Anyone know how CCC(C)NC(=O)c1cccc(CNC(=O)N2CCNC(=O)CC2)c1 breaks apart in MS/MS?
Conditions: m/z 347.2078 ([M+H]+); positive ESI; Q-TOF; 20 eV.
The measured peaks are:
MZ=347.208|INT=999
MZ=274.119|INT=393
MZ=273.135|INT=67
MZ=233.129|INT=274
MZ=190.123|INT=39
MZ=119.050|INT=27
MZ=115.087|INT=162
MZ=97.076|INT=28
MZ=86.060|INT=39
Collision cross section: 183.3
